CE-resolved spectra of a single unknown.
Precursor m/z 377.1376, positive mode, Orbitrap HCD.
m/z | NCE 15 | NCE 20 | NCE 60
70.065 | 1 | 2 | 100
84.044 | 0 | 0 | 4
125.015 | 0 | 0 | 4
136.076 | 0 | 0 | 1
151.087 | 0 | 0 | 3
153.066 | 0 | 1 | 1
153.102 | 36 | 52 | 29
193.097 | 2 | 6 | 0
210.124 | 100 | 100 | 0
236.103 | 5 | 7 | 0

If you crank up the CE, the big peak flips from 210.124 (C10H16N3O2+) to 70.065 (C4H8N+).
- which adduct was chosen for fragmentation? [M+H]+
- Suggest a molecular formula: C18H21ClN4O3
- Proposed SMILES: Cc1cc(C2CCCN2C(=O)CNC(=O)NCc2ccc(Cl)cc2)no1
